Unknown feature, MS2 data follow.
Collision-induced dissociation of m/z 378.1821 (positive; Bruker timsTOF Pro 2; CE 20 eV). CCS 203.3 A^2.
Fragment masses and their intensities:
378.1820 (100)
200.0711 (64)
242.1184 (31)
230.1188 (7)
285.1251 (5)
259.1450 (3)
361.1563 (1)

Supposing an [M+H]+ ion, M works out to 378.1821 - 1.0073 = 377.1748 Da.
73 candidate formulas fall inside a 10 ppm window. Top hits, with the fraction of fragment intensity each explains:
C16H29Cl2N5O -0.2 ppm, 100%
C15H23N9OS +0.5 ppm, 100%
C19H24FN3O4 -0.7 ppm, 100%
C20H28NO4P -2.0 ppm, 100%
C22H23N3O3 +2.3 ppm, 100%
Tie-break: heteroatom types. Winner C22H23N3O3 (+2.3 ppm, RDBE 13); runner-up C16H29Cl2N5O needs more element kinds.
Key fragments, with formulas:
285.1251 C16H17N2O3+, loss of C6H7N
242.1184 C15H16NO2+, loss of C7H8N2O
230.1188 C14H16NO2+, loss of C8H8N2O
200.0711 C12H10NO2+, loss of C10H14N2O
Annotation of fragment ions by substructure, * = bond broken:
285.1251 *C(=O)NCc1cccnc1Oc1ccc(OCCC)cc1
242.1184 *Cc1cccnc1Oc1ccc(OCCC)cc1
230.1188 *c1cccnc1Oc1ccc(OCCC)cc1
Pretty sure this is 1-phenyl-3-{[2-(4-propoxyphenoxy)pyridin-3-yl]methyl}urea, C22H23N3O3, SMILES CCCOc1ccc(Oc2ncccc2CNC(=O)Nc2ccccc2)cc1.
